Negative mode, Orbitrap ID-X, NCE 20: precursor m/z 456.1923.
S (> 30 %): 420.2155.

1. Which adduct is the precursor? [M+Cl]-
2. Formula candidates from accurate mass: C22H27N7O2 (+0.7 ppm), C12H33F2N9OS2 (+2.7 ppm), C27H29F2NO (+2.8 ppm), C12H34ClFN9O2P (-4.0 ppm), C14H31F4N7OS (-4.3 ppm); 42 CHNOPSFCl formulas within 5 ppm
3. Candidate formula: C22H27N7O2
4. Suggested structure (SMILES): c1c(N2CCOCC2)ncnc1N1CCCC(NC(=O)c2cccc3[nH]c(C)nc23)C1
